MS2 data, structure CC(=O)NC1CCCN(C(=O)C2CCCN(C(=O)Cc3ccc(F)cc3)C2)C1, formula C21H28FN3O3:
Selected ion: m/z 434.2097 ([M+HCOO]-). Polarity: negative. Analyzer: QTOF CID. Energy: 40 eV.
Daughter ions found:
136.041:2[C7H6NO2-] 141.103:79[C7H13N2O-] 197.130:4[C10H17N2O2-] 223.145:100[C12H19N2O2-] 235.145:22[C13H19N2O2-] 252.172:6 278.152:8
Ion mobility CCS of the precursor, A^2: 201.6
